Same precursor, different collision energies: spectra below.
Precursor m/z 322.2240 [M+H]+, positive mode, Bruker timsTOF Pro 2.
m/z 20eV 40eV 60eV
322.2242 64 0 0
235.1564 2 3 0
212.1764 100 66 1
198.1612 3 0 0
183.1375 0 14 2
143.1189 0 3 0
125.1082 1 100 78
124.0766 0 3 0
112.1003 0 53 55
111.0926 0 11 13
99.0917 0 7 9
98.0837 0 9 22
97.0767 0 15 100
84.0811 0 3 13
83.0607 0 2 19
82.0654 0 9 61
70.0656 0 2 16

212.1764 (C11H22N3O+) is most intense at low collision energy but is overtaken by 97.0767 (C5H9N2+) at high collision energy.
fragments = 212.1764 C11H22N3O+, 125.1082 C7H13N2+, 112.1003 C6H12N2+, 111.0926 C6H11N2+, 97.0767 C5H9N2+, 84.0811 C5H10N+, 83.0607 C4H7N2+, 82.0654 C5H8N+
formula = C16H27N5O2
smiles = Cc1cc(O)nc(C(C)N2CCN(CC(=O)NC(C)C)CC2)n1
